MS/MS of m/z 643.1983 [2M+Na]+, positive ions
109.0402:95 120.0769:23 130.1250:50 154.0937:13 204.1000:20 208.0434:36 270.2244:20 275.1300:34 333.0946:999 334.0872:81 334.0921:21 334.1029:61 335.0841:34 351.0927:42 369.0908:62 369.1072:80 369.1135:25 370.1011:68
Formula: C14H13F3N4O
Precursor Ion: C28H26F6N8NaO2+
Groups: amide, benzene ring, trifluoromethyl
Smiles: Cn1cnc(C(=O)N2CCCc3c2cccc3C(F)(F)F)n1
Instrument: Bruker timsTOF Pro 2
Collision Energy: 60 eV
Ccs: 250.4
